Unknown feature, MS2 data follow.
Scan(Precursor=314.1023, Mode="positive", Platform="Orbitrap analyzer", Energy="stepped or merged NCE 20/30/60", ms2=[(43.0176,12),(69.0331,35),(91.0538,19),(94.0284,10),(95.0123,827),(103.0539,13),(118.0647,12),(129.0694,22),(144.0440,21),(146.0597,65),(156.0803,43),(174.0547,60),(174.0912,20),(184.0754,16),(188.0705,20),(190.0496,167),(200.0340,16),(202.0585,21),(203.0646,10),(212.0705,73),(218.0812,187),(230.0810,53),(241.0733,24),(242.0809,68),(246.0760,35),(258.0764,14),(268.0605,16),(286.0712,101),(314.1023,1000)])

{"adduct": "[M+H]+", "neutral_mass": "313.0950", "precursor_ion": "C17H16NO5+", "fragments": "286.0712 C15H12NO5+; 242.0809 C14H12NO3+; 218.0812 C12H12NO3+; 212.0705 C13H10NO2+; 190.0496 C10H8NO3+; 174.0547 C10H8NO2+; 146.0597 C9H8NO+; 95.0123 C5H3O2+", "neutral_losses": "C2H4 (ethylene) to 286.0712", "formula": "C17H15NO5", "rdbe": "11", "class": "Organoheterocyclic compounds > Benzofurans", "groups": "ester; amide; benzene ring; furan", "smiles": "CCOC(=O)c1oc2ccc(NC(=O)c3ccco3)cc2c1C"}
